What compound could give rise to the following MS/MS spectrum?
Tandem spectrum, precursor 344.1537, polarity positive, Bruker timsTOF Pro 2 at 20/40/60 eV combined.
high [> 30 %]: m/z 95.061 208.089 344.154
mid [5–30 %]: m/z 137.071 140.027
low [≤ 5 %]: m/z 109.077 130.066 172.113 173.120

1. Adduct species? [M+H]+
2. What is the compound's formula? C19H22ClN3O
3. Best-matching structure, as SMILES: Cn1cc(CCC(=O)N2CC3(CCCC3)c3cccc(Cl)c32)cn1
4. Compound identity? 1-{7'-chloro-1',2'-dihydrospiro[cyclopentane-1,3'-indol]-1'-yl}-3-(1-methyl-1H-pyrazol-4-yl)propan-1-one
